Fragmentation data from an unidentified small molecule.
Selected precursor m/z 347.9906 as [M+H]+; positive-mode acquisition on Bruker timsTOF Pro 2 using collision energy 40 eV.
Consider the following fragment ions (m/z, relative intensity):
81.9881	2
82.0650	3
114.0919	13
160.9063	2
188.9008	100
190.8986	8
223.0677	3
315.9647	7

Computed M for [M+H]+: 347.9906 - 1.0073 = 346.9833
The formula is C12H14BrNO4S (+1.8 ppm, RDBE 6).
Fragment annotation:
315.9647 C11H11BrNO3S+, loss of methanol (CH4O)
188.9008 C5H2BrOS+, loss of C7H13NO3
114.0919 C6H12NO+, loss of C6H3BrO3S
82.0650 C5H8N+, loss of C7H7BrO4S
Interpreted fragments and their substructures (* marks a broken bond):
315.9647 *CC1(C(=O)O)CCCN1C(=O)c1sccc1Br
188.9008 *C(=O)c1sccc1Br
114.0919 *N1CCCC1(*)COC
Spectrum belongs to 1-(3-bromothiophene-2-carbonyl)-2-(methoxymethyl)pyrrolidine-2-carboxylic acid (C12H14BrNO4S); structure given as COCC1(C(=O)O)CCCN1C(=O)c1sccc1Br.
